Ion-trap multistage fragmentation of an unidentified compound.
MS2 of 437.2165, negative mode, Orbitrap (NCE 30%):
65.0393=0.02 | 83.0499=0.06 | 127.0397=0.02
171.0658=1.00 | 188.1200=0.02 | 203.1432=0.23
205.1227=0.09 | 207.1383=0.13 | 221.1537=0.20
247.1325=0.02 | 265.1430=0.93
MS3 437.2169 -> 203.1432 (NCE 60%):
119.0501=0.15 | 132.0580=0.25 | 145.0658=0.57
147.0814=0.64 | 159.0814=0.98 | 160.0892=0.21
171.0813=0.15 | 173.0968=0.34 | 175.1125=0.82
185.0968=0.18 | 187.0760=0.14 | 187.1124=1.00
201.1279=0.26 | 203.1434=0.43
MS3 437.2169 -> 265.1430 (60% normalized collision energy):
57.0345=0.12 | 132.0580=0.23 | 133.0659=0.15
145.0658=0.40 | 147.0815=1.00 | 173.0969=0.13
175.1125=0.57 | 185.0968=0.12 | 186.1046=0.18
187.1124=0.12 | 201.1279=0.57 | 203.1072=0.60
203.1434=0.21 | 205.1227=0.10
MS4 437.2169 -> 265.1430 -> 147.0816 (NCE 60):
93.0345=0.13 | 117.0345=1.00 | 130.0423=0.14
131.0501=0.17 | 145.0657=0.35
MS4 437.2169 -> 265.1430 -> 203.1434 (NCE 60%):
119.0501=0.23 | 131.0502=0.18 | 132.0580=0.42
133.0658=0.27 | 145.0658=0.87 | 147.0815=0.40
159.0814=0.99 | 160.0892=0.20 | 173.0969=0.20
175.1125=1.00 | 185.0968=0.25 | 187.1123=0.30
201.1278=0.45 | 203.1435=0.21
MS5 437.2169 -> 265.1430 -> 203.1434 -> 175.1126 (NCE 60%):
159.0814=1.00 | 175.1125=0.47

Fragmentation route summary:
C23H33O8- -(C9H14O7)-> C14H19O-
C23H33O8- -(C8H12O4)-> C15H21O4- -(CH2O3)-> C14H19O- -(C2H4)-> C12H15O-
{"adduct": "[M-H]-", "formula": "C23H34O8", "smiles": "C1(C)(C)CCCC2(C)C1C(OC(=O)C=CC=CC(O)C(C)O)C=C(C(=O)O)C2(O)CO"}
